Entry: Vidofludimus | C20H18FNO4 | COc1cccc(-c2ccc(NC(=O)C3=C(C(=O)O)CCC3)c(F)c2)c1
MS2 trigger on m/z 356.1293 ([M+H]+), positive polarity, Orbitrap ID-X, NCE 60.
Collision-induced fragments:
55.054 | 7% = C4H7+
65.039 | 24% = C5H5+
67.054 | 95% = C5H7+
83.049 | 32% = C5H7O+
93.034 | 21% = C6H5O+
111.044 | 17% = C6H7O2+
139.039 | 100% = C7H7O3+
155.073 | 10%
157.050 | 10%
167.073 | 8% = C12H9N+
183.069 | 33%
186.072 | 9% = C12H9FN+
187.080 | 5% = C12H10FN+
198.092 | 23%
203.075 | 19% = C12H10FNO+
216.083 | 21% = C13H11FNO+
218.098 | 32% = C13H13FNO+
267.106 | 16% = C17H14FNO+
295.101 | 4% = C18H14FNO2+
310.125 | 5% = C19H17FNO2+
